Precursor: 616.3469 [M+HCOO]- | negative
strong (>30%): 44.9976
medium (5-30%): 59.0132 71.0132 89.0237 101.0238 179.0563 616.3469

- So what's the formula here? C33H49NO7
- Key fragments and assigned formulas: 101.0238 C4H5O3-, 89.0237 C3H5O3-, 71.0132 C3H3O2-, 59.0132 C2H3O2-, 44.9976 CHO2-
- Name: Veratrosine
- Structure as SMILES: Cc1c(C(C)C2NCC(C)CC2O)ccc2c1CC1C2CC=C2CC(OC3OC(CO)C(O)C(O)C3O)CCC21C
- Most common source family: Melanthiaceae
- Instrument: Orbitrap ID-X
- CE: NCE 20/30/60 merged
